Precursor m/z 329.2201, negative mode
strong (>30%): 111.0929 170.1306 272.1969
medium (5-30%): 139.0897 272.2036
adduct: [M-H]-
neutral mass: 330.2267
formula: C15H30N4O4
smiles: CNC(=O)NCC1CCCCN1C(=O)NC(CCOC)COC
instrument: Bruker timsTOF Pro 2
collision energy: 20/40/60 eV combined
ccs: 182.3
